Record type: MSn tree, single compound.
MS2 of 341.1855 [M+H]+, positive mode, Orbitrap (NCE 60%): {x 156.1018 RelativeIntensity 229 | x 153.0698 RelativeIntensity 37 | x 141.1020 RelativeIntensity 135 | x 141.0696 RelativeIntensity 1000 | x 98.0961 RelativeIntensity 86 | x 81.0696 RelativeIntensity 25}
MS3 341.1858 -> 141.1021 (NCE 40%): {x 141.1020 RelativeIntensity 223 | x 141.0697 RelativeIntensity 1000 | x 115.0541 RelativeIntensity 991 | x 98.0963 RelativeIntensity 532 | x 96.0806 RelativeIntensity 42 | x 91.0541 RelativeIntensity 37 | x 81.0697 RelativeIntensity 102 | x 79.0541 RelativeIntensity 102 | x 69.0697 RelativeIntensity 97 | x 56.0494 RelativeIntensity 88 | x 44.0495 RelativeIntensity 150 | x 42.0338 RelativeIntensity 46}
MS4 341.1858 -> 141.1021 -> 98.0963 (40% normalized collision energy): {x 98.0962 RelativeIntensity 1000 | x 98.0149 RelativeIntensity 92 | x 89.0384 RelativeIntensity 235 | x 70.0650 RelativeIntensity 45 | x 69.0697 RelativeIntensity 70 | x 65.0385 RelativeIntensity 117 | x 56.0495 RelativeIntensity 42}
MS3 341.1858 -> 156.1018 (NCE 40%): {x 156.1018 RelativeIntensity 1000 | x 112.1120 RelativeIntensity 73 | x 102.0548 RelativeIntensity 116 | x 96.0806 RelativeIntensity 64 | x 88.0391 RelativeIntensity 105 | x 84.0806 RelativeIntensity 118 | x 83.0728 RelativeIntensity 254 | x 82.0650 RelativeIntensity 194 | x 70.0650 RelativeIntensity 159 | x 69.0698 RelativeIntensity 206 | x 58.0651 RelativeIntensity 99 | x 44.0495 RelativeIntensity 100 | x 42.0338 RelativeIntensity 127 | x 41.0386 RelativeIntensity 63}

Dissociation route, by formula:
C20H25N2O3+ -(C13H12O2)-> C7H13N2O+ -(CHNO)-> C6H12N+
C20H25N2O3+ -(C12H11NO)-> C8H14NO2+
Assigned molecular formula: C20H24N2O3
Which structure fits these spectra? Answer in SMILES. COC(=O)N1CCC(CNC(=O)Cc2cccc3ccccc23)CC1
